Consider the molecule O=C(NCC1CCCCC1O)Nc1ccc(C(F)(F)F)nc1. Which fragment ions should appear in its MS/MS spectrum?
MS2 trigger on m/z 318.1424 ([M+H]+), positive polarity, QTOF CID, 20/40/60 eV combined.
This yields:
strong (>30%): 130.123 [C7H16NO+] 143.042 [C6H5F2N2+] 169.021 [C7H3F2N2O+] 189.028 [C7H4F3N2O+]
medium (5-30%): 95.086 [C7H11+] 112.112 [C7H14N+] 119.024 [C6H3N2O+] 141.026 [C6H3F2N2+] 163.049 [C6H6F3N2+] 300.133 [C14H17F3N3O+] 318.143 [C14H19F3N3O2+]
weak (<5%): 93.045 [C5H5N2+]
